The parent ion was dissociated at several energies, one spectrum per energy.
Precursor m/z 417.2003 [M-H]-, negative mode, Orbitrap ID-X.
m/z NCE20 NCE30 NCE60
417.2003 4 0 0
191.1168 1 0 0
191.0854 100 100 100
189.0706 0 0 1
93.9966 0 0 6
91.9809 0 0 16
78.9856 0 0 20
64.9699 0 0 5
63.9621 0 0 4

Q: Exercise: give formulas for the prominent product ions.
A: 191.0854 C7H15N2O2S-, 91.9809 CH2NO2S-, 78.9856 CH3O2S-
Q: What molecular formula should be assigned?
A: C18H34N4O3S2
Q: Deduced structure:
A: CS(=O)(=O)NCC1CCCCN1C(=O)NCC1(N2CCSCC2)CCCC1
